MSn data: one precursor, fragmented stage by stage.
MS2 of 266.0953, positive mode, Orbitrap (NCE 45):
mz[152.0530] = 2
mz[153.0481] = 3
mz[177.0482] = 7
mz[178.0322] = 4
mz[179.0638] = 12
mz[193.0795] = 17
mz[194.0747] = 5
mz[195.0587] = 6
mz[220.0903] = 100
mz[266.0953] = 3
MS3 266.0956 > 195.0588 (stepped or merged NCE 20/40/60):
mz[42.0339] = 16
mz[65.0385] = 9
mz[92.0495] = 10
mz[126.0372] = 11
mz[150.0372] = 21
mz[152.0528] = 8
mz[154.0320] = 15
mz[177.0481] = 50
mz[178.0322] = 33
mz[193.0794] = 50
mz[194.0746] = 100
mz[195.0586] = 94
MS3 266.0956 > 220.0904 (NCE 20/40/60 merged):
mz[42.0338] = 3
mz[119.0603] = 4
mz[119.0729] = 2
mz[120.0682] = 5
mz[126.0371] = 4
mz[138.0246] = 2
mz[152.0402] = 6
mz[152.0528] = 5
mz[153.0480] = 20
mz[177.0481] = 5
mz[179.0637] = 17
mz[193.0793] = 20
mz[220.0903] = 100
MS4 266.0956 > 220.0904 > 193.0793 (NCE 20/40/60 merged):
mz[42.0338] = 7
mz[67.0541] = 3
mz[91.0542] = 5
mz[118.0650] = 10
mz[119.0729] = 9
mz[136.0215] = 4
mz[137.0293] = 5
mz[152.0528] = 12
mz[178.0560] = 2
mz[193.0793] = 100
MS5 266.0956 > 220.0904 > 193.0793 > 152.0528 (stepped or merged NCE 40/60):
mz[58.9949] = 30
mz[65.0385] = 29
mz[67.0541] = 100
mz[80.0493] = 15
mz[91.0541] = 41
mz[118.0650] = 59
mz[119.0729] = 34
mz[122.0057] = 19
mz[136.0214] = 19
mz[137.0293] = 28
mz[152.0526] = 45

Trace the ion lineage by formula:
C12H16N3O2S+ -(CH2O2)-> C11H14N3S+ -(CHN)-> C10H13N2S+ -(C2H3N)-> C8H10NS+
1. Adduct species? [M+H]+
2. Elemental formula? C12H15N3O2S
3. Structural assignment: Cc1nc(NC(C)C(=O)O)c2c(C)c(C)sc2n1
